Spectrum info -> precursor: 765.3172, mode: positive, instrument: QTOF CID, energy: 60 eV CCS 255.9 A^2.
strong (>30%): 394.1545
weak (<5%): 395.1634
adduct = [2M+Na]+
neutral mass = 371.1645
formula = C20H22FN3O3
